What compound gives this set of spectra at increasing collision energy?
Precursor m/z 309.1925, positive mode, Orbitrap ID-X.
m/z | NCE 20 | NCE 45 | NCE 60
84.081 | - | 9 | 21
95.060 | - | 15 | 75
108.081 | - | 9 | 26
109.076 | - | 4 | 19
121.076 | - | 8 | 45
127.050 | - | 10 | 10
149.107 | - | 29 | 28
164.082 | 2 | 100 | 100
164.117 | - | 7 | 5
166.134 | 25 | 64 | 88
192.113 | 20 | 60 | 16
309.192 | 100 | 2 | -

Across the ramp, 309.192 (C15H25N4O3+) is the base peak at the low end and 164.082 (C8H10N3O+) at the high end.
{"adduct": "[M+H]+", "formula": "C15H24N4O3", "smiles": "c1ncn(C)c1C1CCN(C(=O)NCC2COCCO2)CC1"}
